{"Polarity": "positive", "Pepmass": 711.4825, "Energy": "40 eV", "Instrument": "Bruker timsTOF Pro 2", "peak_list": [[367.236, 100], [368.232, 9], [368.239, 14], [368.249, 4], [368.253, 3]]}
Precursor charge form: [2M+Na]+. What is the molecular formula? C21H32N2O2. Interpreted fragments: 367.236 C21H32N2NaO2+.
